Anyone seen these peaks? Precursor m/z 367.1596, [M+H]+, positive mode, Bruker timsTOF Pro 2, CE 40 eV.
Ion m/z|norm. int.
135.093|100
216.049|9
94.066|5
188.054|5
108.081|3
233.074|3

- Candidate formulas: C20H22N4OS (+2.4 ppm), C10H20F2N10OS (+3.5 ppm), C22H23ClN2O (+6.6 ppm), C13H27N4O4PS (+8.9 ppm), C14H26F4O4S (+9.6 ppm); 82 CHNOPSFCl formulas within 10 ppm
- Elemental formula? C20H22N4OS
- Formula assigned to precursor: C20H23N4OS+
- Which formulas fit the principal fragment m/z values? 216.049 C12H10NOS+, 188.054 C11H10NS+, 135.093 C8H11N2+, 94.066 C6H8N+
- Resolved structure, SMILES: C(=O)(NC1CCCc2nn(C)cc21)c1sc(Cc2ccccc2)nc1C
